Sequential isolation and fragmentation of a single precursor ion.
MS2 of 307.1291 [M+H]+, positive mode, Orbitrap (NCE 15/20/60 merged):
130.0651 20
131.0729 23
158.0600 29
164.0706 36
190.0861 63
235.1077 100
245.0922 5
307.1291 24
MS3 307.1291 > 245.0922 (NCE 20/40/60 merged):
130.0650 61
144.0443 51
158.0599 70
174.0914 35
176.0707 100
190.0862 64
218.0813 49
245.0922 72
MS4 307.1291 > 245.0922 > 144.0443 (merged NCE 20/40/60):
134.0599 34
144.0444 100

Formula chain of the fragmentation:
C15H19N2O5+ -(C2H6O2)-> C13H13N2O3+ -(C4H7NO2)-> C9H6NO+
Formula: C15H18N2O5
Smiles: COC(=O)c1ccc2c(c1)CCC(NC(=O)C(C)O)C(=O)N2
